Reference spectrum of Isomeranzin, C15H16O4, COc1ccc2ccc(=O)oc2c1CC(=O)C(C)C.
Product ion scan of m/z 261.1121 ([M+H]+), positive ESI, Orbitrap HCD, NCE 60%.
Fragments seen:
95.0487 4
103.0538 31 C8H7+
105.0695 3
131.0487 100 C9H7O+
159.0435 3 C10H7O2+
161.0593 2 C10H9O2+
189.0544 6 C11H9O3+
